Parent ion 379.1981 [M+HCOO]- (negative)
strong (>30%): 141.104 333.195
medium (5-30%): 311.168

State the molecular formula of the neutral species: C17H26N4O3
Identify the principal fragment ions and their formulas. 333.195 C17H25N4O3-, 141.104 C7H13N2O-
From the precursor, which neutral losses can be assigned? CH2O2 (formic acid from the adduct) to 333.195
Notes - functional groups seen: amide; urea; pyridine; piperidine
In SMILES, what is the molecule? CNC(=O)C1CCN(C(=O)NCc2ccc(OC(C)C)nc2)CC1
Instrument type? Bruker timsTOF Pro 2
Collision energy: 20 eV
CCS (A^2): 198.2
